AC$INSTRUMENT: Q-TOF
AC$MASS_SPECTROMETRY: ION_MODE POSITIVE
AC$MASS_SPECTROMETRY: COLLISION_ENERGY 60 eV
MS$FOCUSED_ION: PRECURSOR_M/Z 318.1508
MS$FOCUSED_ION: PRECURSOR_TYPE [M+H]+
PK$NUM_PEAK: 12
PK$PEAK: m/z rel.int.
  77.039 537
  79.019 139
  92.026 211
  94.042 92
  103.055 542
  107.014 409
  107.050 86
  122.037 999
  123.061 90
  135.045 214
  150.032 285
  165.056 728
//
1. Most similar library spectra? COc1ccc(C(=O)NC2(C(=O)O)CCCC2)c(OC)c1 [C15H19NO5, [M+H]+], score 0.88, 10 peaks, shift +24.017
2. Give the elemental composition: C18H20FNO3
3. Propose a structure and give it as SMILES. COc1ccc(C(=O)N(C)CCc2ccccc2F)c(OC)c1
